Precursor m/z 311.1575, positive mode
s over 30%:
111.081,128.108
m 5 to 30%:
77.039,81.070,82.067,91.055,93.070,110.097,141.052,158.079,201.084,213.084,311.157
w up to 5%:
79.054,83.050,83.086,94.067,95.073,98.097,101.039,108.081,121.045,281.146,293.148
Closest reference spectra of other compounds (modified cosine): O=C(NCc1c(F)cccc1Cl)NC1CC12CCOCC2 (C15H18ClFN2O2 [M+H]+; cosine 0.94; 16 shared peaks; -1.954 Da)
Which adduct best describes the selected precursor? [M+H]+
State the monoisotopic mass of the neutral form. 310.1493
Formulas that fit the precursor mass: C16H20F2N2O2 (+3.0 ppm), C9H17F3N8O (+8.0 ppm), C11H23FN4O3S (+8.8 ppm); 28 CHNOPSFCl formulas within 10 ppm
So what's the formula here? C16H20F2N2O2
Formula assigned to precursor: C16H21F2N2O2+
Which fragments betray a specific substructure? 91.055 = benzyl/tropylium; 77.039 = phenyl
What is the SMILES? O=C(NCCc1cccc(F)c1F)NC1CC12CCOCC2
Which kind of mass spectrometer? Bruker timsTOF Pro 2
Collision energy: 20/40/60 eV combined
CCS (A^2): 164.9
